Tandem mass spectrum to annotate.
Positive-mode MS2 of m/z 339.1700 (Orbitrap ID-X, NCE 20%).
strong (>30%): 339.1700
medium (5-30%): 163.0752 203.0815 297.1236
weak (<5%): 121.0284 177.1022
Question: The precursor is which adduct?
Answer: [M+H]+
Question: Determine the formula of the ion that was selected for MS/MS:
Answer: C20H23N2O3+
Question: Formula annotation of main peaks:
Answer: 297.1236 C17H17N2O3+; 203.0815 C11H11N2O2+; 163.0752 C10H11O2+; 121.0284 C7H5O2+
Question: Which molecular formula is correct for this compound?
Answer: C20H22N2O3
Question: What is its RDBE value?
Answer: 11
Question: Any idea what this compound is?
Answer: N-(1-acetyl-2,3-dihydro-1H-indol-6-yl)-4-(propan-2-yloxy)benzamide
Question: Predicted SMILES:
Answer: c1cc2c(cc1NC(=O)c1ccc(OC(C)C)cc1)N(C(C)=O)CC2
